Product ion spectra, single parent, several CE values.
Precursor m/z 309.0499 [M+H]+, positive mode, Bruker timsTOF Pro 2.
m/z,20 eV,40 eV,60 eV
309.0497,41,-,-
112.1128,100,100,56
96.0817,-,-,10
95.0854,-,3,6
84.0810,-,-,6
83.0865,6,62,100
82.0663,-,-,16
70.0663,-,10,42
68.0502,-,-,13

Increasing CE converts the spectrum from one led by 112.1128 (C7H14N+) to one led by 83.0865 (C6H11+).
Suggest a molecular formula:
C11H17ClN2O2S2
Can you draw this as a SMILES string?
CC1(C)CNCCC1NS(=O)(=O)c1sccc1Cl
Library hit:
3-chloro-N-(3,3-dimethylpiperidin-4-yl)thiophene-2-sulfonamide
